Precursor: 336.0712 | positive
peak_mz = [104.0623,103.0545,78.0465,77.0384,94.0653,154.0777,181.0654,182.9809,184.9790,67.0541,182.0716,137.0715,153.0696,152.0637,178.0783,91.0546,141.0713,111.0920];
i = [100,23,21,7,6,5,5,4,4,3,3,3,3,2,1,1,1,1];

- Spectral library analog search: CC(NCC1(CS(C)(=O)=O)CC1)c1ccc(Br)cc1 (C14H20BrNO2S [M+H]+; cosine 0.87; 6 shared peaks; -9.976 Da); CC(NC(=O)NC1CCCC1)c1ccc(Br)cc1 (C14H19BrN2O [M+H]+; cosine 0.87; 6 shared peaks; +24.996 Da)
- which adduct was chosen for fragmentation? [M+H]+
- Suggest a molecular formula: C15H18BrN3O
- Suggested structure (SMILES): CC(NC(=O)N1CCC(C#N)CC1)c1ccc(Br)cc1
- Which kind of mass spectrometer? Bruker timsTOF Pro 2
- Which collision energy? 60 eV
- CCS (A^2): 173.8
